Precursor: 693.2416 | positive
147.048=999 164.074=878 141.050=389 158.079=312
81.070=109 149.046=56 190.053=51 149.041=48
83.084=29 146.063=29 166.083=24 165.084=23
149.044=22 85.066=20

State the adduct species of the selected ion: [2M+H]+. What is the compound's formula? C15H20F2N2O3S. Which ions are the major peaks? 190.053 C7H12NO3S+; 164.074 C6H14NO2S+; 81.070 C6H9+. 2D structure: O=C(NCCc1ccc(F)c(F)c1)NCC1CCS(=O)(=O)CC1. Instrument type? Bruker timsTOF Pro 2. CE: 60 eV. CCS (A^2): 243.1.
